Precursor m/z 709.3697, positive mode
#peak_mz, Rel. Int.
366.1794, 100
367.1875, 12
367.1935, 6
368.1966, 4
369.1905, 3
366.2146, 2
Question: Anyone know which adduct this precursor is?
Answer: [2M+Na]+
Question: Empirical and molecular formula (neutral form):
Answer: C19H25N3O3
Question: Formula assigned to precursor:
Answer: C38H50N6NaO6+
Question: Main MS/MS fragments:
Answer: 366.1794 C19H25N3NaO3+
Question: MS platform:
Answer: Bruker timsTOF Pro 2
Question: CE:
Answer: 60 eV
Question: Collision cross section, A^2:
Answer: 261.2
